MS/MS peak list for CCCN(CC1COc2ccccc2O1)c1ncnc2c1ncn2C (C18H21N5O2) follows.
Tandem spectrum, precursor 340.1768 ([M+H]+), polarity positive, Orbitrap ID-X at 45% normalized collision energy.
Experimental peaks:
162.0774:35[C7H8N5+] 174.0776:61[C8H8N5+] 188.0932:45[C9H10N5+] 189.1010:18[C9H11N5+] 190.1088:100[C9H12N5+] 216.1247:83[C11H14N5+] 232.1560:66[C12H18N5+] 298.1304:17[C15H16N5O2+]
